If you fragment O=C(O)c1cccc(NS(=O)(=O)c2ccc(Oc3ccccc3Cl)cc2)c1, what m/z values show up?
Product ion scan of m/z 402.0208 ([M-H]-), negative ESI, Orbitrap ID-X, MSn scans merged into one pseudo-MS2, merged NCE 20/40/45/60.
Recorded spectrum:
91.0425 <186> = C6H5N-; 92.0268 <247>; 92.0504 <473> = C6H6N-; 93.0345 <189> = C6H5O-; 108.0216 <225>
126.9952 <46> = C6H4ClO-; 136.0398 <67> = C7H6NO2-; 155.0045 <100> = C6H5NO2S-; 155.9885 <155>; 170.0370 <44>
182.0610 <70>; 183.0687 <565>; 184.0766 <43>; 202.0187 <601> = C7H8NO4S-; 203.0265 <41> = C12H8ClO-
205.0057 <65>; 218.0135 <48>; 248.0384 <205> = C12H10NO3S-; 358.0308 <316> = C18H13ClNO3S-; 402.0203 <999> = C19H13ClNO5S-
